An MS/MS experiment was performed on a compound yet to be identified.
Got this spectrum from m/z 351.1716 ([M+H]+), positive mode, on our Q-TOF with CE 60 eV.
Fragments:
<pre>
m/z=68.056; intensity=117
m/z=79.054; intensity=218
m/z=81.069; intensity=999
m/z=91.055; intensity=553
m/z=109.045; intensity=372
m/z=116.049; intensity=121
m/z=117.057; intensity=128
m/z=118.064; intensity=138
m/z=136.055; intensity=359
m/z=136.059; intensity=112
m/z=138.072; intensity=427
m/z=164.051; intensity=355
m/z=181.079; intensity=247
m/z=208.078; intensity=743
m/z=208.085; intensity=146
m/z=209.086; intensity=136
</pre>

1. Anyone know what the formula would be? C18H23FN2O4
2. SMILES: O=C(NC1CCC(C(=O)O)CC1)c1ccc(N2CCOCC2)c(F)c1
3. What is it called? 4-[3-fluoro-4-(morpholin-4-yl)benzamido]cyclohexane-1-carboxylic acid
